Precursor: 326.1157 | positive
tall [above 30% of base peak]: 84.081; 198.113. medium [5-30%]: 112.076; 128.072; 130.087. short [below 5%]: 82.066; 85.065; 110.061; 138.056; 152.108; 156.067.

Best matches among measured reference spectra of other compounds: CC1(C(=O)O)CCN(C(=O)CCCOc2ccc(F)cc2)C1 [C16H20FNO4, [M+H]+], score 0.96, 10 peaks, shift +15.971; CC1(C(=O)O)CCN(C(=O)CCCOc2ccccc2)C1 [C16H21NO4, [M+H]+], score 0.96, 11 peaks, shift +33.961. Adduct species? [M+H]+. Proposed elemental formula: C16H20ClNO4. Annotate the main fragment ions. 198.113 C10H16NO3+, 156.067 C7H10NO3+, 130.087 C6H12NO2+, 128.072 C6H10NO2+, 112.076 C6H10NO+, 110.061 C6H8NO+, 84.081 C5H10N+. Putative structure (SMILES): C1CN(C(=O)CCCOc2ccccc2Cl)CC1(C)C(=O)O. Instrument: Bruker timsTOF Pro 2. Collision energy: 40 eV. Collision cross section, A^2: 174.3.
